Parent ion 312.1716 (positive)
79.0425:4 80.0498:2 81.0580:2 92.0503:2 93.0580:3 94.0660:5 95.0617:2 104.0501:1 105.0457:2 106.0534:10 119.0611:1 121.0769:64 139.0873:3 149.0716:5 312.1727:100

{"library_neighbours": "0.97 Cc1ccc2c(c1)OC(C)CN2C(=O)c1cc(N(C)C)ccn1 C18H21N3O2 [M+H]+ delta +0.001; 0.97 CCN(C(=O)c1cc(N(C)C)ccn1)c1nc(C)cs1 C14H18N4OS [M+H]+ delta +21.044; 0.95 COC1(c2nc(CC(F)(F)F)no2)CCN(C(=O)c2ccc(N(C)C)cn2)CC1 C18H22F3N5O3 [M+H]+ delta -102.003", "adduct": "[M+H]+", "neutral_mass": "311.1634", "formula": "C18H21N3O2", "precursor_ion": "C18H22N3O2+", "smiles": "CCC1CN(C(=O)c2cc(N(C)C)ccn2)c2ccccc2O1", "name": "2-(2-ethyl-3,4-dihydro-2H-1,4-benzoxazine-4-carbonyl)-N,N-dimethylpyridin-4-amine", "instrument": "Bruker timsTOF Pro 2", "collision_energy": "20/40/60 eV combined", "ccs": "170.9"}
